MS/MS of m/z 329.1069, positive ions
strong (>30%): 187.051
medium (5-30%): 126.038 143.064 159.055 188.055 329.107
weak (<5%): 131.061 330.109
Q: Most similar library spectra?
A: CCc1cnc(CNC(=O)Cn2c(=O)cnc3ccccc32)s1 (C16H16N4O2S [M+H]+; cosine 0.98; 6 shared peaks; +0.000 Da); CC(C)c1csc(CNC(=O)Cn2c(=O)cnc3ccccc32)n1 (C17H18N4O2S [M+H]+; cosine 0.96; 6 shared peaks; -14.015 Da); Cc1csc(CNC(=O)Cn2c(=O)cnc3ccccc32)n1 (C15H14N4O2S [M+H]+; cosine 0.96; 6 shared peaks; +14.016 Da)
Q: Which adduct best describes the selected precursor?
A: [M+H]+
Q: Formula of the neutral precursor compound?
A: C16H16N4O2S
Q: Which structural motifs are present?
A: amide; benzene ring; thiazole
Q: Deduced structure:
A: Cc1nc(CNC(=O)Cn2c(=O)cnc3ccccc32)sc1C
Q: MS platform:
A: Bruker timsTOF Pro 2
Q: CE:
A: 20 eV
Q: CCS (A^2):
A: 173.1
